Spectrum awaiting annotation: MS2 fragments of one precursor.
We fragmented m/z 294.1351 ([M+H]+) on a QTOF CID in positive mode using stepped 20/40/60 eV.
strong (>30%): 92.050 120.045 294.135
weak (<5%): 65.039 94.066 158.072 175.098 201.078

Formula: C16H15N5O
Smiles: Cc1ccc(C(=O)Nc2cccc(-c3ncn(C)n3)c2)cn1
